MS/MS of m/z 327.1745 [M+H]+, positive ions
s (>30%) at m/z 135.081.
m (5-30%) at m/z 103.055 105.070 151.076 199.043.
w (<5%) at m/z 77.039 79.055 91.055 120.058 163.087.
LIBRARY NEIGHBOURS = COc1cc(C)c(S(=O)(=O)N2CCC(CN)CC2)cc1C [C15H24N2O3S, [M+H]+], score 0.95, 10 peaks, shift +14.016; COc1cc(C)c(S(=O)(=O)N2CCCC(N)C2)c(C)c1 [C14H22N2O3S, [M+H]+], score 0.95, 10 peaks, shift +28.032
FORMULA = C16H26N2O3S
DIAGNOSTIC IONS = 77.039 = phenyl
SMILES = CNCC1CCN(S(=O)(=O)c2cc(C)c(OC)cc2C)CC1
INSTRUMENT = Bruker timsTOF Pro 2
COLLISION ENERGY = 40 eV
CCS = 179.3
